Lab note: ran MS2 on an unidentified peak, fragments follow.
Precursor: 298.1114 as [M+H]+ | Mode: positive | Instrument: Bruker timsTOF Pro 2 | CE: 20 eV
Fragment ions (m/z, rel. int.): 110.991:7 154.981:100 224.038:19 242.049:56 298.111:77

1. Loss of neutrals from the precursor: C4H8 (butene) to 242.049
2. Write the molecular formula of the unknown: C14H19NO4S
3. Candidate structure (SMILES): c1cc(C(=O)N2CCC(OCC(C)C)C2)sc1C(=O)O
